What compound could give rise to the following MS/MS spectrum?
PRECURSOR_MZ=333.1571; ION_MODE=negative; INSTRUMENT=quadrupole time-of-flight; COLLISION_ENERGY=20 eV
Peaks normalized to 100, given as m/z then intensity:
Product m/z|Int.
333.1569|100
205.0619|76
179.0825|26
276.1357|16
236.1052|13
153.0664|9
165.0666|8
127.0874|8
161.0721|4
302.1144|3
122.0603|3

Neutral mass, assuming [M-H]-: 333.1571 + 1.0073 = 334.1644 Da.
10 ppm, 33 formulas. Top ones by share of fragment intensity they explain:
C8H24ClFN8O3 0.0 ppm, 85%
C16H22N4O4 +0.8 ppm, 100%
C14H24F2N4OS +1.5 ppm, 74%
C13H26ClF3N2O2 +2.7 ppm, 58%
C11H23ClN8O2 +3.4 ppm, 98%
We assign C16H22N4O4, which fits the MS/MS peaks best (+0.8 ppm; RDBE = 8).
Assigned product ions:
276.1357 C14H18N3O3-, loss of C2H3NO
236.1052 C11H14N3O3-, loss of C5H7NO
205.0619 C10H9N2O3-, loss of C6H12N2O
179.0825 C9H11N2O2-, loss of C7H10N2O2
165.0666 C8H9N2O2-, loss of C8H12N2O2
153.0664 C7H9N2O2-, loss of C9H12N2O2
127.0874 C6H11N2O-, loss of C10H10N2O3
The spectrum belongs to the C16H22N4O4 compound COc1cc(C(=O)NCC(=O)N2CCCC2C(=O)NC)cc(C)n1.
